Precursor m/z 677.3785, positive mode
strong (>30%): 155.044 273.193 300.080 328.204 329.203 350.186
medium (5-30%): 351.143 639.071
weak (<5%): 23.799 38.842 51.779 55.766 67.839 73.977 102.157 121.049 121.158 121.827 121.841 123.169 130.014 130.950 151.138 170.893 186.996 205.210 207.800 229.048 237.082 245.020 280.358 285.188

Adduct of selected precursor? [2M+Na]+. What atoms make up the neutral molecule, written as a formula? C19H25N3O2. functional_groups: amide, methoxy, benzene ring, pyrazole. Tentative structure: COCCn1ccc(C(=O)N2c3ccccc3CCC2C(C)C)n1. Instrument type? Bruker timsTOF Pro 2. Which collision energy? stepped 20/40/60 eV. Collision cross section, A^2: 243.6.
